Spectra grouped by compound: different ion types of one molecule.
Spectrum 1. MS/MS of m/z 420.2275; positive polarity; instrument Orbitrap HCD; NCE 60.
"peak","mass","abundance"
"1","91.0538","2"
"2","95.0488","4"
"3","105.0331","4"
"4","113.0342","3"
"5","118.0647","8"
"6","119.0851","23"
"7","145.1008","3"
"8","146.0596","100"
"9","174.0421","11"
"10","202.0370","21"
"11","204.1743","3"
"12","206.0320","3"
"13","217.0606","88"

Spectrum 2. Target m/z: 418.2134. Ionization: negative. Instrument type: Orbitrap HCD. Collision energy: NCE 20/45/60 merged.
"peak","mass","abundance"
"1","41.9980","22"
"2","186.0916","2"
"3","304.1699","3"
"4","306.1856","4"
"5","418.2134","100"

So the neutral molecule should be 419.2202 from 420.2275 as [M+H]+; 419.2207 from 418.2134 as [M-H]-.
Neutral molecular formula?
C25H29N3O3
Major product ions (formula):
from the [M+H]+ precursor, 217.0606 C11H9N2O3+; 202.0370 C10H6N2O3+; 174.0421 C9H6N2O2+; 146.0596 C9H8NO+; 119.0851 C9H11+
Resolved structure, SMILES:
Cc1ccc(CC2CCN(C(=O)c3ccc(C4(C)NC(=O)NC4=O)cc3)CC2)cc1C
